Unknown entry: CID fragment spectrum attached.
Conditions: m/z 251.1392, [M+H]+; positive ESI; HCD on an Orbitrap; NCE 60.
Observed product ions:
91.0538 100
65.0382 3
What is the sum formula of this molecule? C13H18N2O3
Assigned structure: c1ccc(COC(=O)N2CCNCC2CO)cc1
